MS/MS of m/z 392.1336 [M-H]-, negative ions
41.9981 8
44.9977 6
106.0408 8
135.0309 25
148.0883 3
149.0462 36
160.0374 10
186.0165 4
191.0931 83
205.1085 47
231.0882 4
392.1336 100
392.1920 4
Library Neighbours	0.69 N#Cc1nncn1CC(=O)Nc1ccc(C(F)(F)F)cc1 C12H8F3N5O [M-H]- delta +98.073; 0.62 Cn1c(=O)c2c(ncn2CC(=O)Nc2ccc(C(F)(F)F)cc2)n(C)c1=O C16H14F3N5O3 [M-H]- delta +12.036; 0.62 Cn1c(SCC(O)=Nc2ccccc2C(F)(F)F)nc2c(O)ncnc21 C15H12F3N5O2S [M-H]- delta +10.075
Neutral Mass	393.1413
Candidate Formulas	C18H18F3N5O2 (-1.0 ppm), C12H28FN3O6S2 (+1.3 ppm), C18H24ClN5OS (+4.7 ppm); 61 CHNOPSFCl formulas within 5 ppm
Formula	C18H18F3N5O2
Diagnostic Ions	41.9981 = cyanate
Smiles	CC(C)(C)n1ncc2c(=O)n(CC(=O)Nc3ccccc3C(F)(F)F)cnc21
Instrument	Orbitrap ID-X
Collision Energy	NCE 20/45/60 merged
